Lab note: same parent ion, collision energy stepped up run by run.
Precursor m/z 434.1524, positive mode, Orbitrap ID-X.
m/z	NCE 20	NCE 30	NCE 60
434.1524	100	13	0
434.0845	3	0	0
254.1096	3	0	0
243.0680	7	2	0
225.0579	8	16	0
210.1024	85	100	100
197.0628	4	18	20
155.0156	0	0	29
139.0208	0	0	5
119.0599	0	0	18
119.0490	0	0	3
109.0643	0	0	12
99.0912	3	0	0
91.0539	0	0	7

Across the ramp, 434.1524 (C24H24N3O3S+) is the base peak at the low end and 210.1024 (C13H12N3+) at the high end.
Q: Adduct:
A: [M+H]+
Q: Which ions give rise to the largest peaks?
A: 225.0579 C11H13O3S+; 210.1024 C13H12N3+; 197.0628 C10H13O2S+; 155.0156 C7H7O2S+; 119.0599 C7H7N2+
Q: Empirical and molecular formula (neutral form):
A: C24H23N3O3S
Q: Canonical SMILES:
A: Cc1ccc(S(=O)(=O)CCCC(=O)Nc2ccccc2-c2nc3ccccc3[nH]2)cc1
